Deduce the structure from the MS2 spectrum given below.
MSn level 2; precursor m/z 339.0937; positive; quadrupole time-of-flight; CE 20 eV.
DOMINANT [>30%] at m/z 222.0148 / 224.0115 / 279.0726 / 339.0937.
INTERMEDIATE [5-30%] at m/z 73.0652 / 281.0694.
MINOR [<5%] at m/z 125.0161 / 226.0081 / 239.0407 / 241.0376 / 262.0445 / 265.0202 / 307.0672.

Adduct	[M+H]+
Neutral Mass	338.0856
Precursor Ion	C16H20ClN2O2S+
Fragments	279.0726 C14H16ClN2S+; 239.0407 C11H12ClN2S+; 222.0148 C11H9ClNS+; 73.0652 C4H9O+
Formula	C16H19ClN2O2S
Groups	amide; methoxy; benzene ring; thiazole; aryl chloride
Smiles	c1cc(Cl)ccc1Cc1nc(CNC(=O)C(CC)OC)cs1
Name	N-({2-[(4-chlorophenyl)methyl]-1,3-thiazol-4-yl}methyl)-2-methoxybutanamide
